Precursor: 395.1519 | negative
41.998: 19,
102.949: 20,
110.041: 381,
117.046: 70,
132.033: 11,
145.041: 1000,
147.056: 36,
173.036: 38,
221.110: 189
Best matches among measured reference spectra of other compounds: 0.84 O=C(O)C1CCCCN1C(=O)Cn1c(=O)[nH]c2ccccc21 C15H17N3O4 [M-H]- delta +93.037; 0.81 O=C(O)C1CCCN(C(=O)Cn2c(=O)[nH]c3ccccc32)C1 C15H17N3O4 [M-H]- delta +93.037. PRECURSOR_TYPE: [M-H]-. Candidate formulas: C19H23F3N4S (-0.9 ppm), C21H21FN4O3 (-1.5 ppm), C12H24N6O9 (-3.3 ppm), C19H20F4N4O (+4.7 ppm); 61 CHNOPSFCl formulas within 5 ppm. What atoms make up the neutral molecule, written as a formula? C21H21FN4O3. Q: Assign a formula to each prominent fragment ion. 221.110 C12H14FN2O-, 173.036 C9H5N2O2-, 145.041 C8H5N2O-, 117.046 C7H5N2-, 110.041 C6H5FN-. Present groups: amide; benzene ring; piperidine; imidazole; aryl fluoride. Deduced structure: O=C(Nc1cccc(F)c1)C1CCN(C(=O)Cn2c(=O)[nH]c3ccccc32)CC1. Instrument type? Orbitrap ID-X. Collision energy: NCE 60%.
